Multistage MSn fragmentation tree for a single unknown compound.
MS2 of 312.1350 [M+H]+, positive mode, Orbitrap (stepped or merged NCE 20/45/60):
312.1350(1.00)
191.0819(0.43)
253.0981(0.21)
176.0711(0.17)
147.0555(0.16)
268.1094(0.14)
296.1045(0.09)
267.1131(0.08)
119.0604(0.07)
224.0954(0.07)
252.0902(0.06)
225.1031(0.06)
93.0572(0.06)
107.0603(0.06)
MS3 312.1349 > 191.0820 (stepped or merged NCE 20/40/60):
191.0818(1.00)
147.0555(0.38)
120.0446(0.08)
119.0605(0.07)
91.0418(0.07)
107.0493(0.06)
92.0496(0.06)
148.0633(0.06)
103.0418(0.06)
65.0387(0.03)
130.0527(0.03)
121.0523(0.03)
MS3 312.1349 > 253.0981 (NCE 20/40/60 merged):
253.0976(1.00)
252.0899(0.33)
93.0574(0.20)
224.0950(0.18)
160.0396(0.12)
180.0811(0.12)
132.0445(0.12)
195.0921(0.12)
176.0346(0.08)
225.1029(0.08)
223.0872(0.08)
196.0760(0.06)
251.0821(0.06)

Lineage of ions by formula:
C17H18N3O3+ -(C7H7NO)-> C10H11N2O2+
C17H18N3O3+ -(C2H5NO)-> C15H13N2O2+
{"formula": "C17H17N3O3", "class": "Benzodiazepines", "smiles": "COc1cc2c(cc1OC)C(c1ccc(N)cc1)=NNC(=O)C2", "name": "CFM-2"}
